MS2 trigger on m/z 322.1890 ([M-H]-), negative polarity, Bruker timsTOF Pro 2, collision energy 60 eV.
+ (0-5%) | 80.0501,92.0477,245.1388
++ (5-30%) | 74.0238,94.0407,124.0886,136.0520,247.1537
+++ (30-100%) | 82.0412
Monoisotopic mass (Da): 323.1957
Which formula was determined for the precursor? C15H24N5O3-
Write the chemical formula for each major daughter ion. 136.0520 C6H6N3O-; 94.0407 C4H4N3-; 82.0412 C3H4N3-
Any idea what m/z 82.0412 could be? C3H4N3-
For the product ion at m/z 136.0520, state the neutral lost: C9H18N2O2
Peaks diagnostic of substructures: 74.0238 = glycinate
Molecular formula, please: C15H25N5O3
Total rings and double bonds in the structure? 6
Please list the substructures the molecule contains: carboxylic acid; secondary amine; tertiary amine; pyrrolidine; pyrazole
SMILES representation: CCCn1[nH]ccc1=NC(=O)CN1CCC(C)(NCC(=O)O)C1
